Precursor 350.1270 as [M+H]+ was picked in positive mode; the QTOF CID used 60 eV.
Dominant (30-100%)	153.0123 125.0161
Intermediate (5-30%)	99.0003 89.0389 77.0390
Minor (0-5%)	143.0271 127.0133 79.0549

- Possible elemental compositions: C17H20ClN3O3 (+1.2 ppm), C12H26ClF2N3S2 (-7.9 ppm), C9H21F2N5O5S (-9.8 ppm); 80 CHNOPSFCl formulas within 10 ppm
- Write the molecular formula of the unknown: C17H20ClN3O3
- Determine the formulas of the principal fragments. 125.0161 C7H6Cl+, 89.0389 C7H5+, 79.0549 C6H7+, 77.0390 C6H5+
- Which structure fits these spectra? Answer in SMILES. Cc1cc(Cl)cc(C(=O)NCC2CC(c3nc(C)no3)CC2O)c1
- Chemical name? 3-chloro-N-{[(1R,2R,4S)-2-hydroxy-4-(3-methyl-1,2,4-oxadiazol-5-yl)cyclopentyl]methyl}-5-methylbenzamide
